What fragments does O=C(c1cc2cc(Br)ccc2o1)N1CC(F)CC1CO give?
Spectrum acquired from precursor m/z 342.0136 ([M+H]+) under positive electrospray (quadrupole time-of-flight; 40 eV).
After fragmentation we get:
222.9395 999 C9H4BrO2+
166.9502 169
324.0023 74 C14H12BrFNO2+
102.0717 39 C5H9FN+
